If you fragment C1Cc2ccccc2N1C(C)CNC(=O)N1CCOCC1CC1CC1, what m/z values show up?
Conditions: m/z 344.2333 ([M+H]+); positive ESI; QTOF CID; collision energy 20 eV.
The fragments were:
"Mass","rel. int.","assignment"
"142.1235","17.4","C8H16NO+"
"203.1187","100.0","C12H15N2O+"
"225.1604","88.2","C12H21N2O2+"
"344.2340","54.0","C20H30N3O2+"
CCS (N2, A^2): 186.2
